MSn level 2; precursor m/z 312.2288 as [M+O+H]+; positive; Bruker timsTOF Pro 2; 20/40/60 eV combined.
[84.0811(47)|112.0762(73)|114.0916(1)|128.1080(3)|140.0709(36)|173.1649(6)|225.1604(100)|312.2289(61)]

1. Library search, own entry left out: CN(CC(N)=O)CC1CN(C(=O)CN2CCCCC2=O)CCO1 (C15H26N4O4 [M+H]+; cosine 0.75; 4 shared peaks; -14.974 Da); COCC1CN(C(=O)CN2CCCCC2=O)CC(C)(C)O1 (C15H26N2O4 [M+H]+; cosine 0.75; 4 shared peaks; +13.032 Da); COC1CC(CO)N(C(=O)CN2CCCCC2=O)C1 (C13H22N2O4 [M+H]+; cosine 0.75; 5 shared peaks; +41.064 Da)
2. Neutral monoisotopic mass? 295.2260
3. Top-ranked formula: C16H29N3O2
4. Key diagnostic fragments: 84.0811 = tetrahydropyridinium (piperidine type)
5. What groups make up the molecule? amide, lactam, tertiary amine, pyrrolidine
6. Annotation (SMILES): CCN(CCCN1CCCC1)C(=O)CN1CCCCC1=O
